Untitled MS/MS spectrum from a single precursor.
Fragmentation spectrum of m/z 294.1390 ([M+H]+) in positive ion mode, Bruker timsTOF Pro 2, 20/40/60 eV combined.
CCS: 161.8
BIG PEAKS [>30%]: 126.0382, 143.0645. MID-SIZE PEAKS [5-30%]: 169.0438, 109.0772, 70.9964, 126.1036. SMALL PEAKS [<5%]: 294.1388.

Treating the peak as [M+H]+ leaves a neutral of 294.1390 - 1.0073 = 293.1317 Da.
Of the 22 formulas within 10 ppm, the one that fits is C13H19N5OS (+2.4 ppm, RDBE 7).
Annotated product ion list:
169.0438 C7H9N2OS+, loss of C6H11N3
143.0645 C6H11N2S+, loss of C7H9N3O
126.1036 C6H12N3+, loss of C7H8N2OS
126.0382 C6H8NS+, loss of C7H12N4O
109.0772 C6H9N2+, loss of C7H11N3OS
Product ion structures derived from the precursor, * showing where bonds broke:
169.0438 *C(=O)NCc1csc(CC)n1
143.0645 *NCc1csc(CC)n1
126.1036 *NCCc1cnn(C)c1
126.0382 *Cc1csc(CC)n1
Verdict: CCc1nc(CNC(=O)NCCc2cnn(C)c2)cs1 (formula C13H19N5OS).
